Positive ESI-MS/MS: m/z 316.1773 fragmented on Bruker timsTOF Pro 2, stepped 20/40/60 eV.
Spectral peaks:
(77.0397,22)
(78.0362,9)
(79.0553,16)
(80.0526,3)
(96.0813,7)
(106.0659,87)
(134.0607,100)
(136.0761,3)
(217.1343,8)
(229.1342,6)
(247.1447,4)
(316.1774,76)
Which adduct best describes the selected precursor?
[M+H]+
Which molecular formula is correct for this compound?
C16H21N5O2
Structure, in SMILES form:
c1(CC)cncc(C(=O)N2CCCC(O)(Cn3ccnn3)C2)c1
